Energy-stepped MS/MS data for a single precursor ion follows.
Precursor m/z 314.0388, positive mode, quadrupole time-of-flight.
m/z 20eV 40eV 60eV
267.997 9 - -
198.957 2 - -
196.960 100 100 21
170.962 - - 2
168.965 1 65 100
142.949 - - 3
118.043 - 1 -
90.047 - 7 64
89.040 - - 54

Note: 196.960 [C8H6BrO+] is the top peak at low CE, replaced by 168.965 [C7H6Br+] once the energy is high.
{"adduct": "[M+H]+", "fragments": "196.960 C8H6BrO+, 168.965 C7H6Br+, 90.047 C7H6+, 89.040 C7H5+", "formula": "C13H16BrNO3", "smiles": "CCOC(=O)CCNC(=O)c1ccc(Br)cc1C"}
